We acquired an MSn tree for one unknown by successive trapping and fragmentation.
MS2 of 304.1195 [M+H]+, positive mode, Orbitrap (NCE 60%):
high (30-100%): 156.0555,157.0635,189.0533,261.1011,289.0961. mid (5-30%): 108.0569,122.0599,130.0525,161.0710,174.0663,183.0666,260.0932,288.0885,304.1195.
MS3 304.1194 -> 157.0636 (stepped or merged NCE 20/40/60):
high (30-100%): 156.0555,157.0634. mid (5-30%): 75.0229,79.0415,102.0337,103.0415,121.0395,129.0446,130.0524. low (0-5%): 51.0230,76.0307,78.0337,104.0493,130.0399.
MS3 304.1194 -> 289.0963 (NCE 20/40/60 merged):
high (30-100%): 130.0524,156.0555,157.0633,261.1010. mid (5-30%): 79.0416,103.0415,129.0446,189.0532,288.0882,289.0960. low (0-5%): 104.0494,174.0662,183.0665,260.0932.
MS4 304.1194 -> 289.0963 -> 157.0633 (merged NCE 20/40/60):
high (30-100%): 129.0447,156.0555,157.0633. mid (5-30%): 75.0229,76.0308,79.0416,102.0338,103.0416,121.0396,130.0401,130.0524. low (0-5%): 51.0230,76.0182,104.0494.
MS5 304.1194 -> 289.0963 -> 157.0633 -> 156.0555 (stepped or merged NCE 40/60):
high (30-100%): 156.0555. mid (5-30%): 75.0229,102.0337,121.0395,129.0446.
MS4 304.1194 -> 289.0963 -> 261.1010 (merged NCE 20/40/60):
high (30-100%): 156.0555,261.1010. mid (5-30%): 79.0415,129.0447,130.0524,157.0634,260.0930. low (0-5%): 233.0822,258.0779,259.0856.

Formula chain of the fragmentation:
C17H14N5O+ -(CH3)-> C16H11N5O+ -(CO)-> C15H11N5+
1. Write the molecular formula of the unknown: C17H13N5O
2. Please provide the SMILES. COc1ccc(-c2nc3nccc(-c4ccncc4)n3n2)cc1
